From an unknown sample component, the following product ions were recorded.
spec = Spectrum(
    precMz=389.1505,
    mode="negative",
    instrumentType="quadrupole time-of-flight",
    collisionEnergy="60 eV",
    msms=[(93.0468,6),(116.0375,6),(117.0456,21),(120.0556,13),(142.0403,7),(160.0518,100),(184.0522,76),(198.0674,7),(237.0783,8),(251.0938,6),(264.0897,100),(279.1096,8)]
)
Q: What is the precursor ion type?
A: [M+Cl]-
Q: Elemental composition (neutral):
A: C18H22N6O2
Q: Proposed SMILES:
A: CN1CCOC(CNc2nc3ccccc3c(=O)[nH]2)C1c1cncn1C
